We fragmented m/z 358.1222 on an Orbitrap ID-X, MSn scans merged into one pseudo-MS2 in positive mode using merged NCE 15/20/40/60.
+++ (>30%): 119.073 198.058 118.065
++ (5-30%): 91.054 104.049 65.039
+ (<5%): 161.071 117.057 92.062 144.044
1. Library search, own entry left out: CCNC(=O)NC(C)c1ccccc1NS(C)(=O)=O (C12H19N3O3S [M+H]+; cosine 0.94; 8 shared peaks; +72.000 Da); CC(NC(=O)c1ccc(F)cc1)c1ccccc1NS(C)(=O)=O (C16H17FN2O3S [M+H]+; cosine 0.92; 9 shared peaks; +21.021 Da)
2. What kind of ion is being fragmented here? [M+H]+
3. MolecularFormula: C18H19N3O3S
4. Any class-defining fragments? 91.054 = benzyl/tropylium
5. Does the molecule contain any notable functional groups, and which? amide, aniline nitrogen, nitrile, sulfonamide, benzene ring
6. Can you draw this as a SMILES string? CC(NC(=O)c1cccc(CC#N)c1)c1ccccc1NS(C)(=O)=O
